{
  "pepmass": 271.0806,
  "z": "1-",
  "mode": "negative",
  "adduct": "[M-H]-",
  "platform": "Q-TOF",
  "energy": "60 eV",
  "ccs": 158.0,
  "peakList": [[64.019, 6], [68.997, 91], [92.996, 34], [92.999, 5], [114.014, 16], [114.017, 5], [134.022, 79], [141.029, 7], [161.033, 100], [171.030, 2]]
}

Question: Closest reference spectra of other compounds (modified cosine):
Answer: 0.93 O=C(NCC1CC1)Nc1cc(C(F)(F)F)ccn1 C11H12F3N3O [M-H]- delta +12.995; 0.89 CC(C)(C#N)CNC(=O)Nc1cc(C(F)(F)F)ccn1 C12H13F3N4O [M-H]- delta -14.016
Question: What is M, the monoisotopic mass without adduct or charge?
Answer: 272.0885
Question: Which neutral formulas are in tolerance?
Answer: C11H19F3S2 (-0.6 ppm), C11H11F3N4O (-2.3 ppm), C8H20N2O4S2 (+5.2 ppm), C10H18F2O4S (-5.5 ppm); 32 CHNOPSFCl formulas within 10 ppm
Question: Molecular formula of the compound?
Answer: C11H11F3N4O
Question: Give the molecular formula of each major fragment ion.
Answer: 161.033 C6H4F3N2-; 68.997 CF3-; 64.019 C4H2N-
Question: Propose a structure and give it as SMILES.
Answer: C(C#N)CCNC(=O)Nc1cc(C(F)(F)F)ccn1
Question: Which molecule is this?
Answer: 3-(3-cyanopropyl)-1-[4-(trifluoromethyl)pyridin-2-yl]urea
